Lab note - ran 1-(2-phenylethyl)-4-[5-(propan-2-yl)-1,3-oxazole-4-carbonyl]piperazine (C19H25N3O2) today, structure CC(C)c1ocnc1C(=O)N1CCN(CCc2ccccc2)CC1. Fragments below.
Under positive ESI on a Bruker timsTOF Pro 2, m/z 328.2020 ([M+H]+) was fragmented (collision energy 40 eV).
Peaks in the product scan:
(79.055 7) [C6H7+] (82.065 7) [C5H8N+] (105.070 100) [C8H9+] (137.072 12) [C7H9N2O+] (138.056 77) [C7H8NO2+] (181.098 24) [C9H13N2O2+] (207.113 17) [C11H15N2O2+] (285.160 13) [C17H21N2O2+]
